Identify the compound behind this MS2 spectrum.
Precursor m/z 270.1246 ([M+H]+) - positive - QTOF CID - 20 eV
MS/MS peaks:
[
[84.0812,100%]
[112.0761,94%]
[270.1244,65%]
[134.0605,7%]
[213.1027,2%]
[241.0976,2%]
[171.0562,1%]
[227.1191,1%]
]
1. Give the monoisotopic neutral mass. 269.1164
2. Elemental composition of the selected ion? C15H16N3O2+
3. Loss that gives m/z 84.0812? C10H6N2O2
4. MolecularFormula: C15H15N3O2
5. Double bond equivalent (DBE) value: 10
6. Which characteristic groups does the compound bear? secondary amine; benzene ring; piperidine; furan
7. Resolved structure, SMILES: c1ccc2oc(-c3noc(C4CCCNC4)n3)cc2c1
8. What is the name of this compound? 3-[3-(1-benzofuran-2-yl)-1,2,4-oxadiazol-5-yl]piperidine
